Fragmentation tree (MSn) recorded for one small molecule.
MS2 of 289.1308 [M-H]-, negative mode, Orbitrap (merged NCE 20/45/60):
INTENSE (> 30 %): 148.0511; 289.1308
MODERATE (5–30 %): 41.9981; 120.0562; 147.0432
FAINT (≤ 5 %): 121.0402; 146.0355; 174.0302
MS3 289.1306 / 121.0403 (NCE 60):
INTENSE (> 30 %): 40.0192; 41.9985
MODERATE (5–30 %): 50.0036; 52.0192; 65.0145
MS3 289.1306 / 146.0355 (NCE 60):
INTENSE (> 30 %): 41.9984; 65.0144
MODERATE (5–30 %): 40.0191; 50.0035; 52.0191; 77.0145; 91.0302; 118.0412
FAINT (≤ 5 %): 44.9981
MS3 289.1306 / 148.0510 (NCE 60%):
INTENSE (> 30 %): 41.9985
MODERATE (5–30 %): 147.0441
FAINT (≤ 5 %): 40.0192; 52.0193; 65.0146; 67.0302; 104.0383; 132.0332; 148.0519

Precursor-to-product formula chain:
C14H17N4O3-, minus C7H13NO2 gives C7H4N3O-
C14H17N4O3-, minus C7H11NO2 gives C7H6N3O-
{"formula": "C14H18N4O3", "smiles": "N(C(=O)CN1CCCC1CO)c1ccc2[nH]c(=O)[nH]c2c1"}
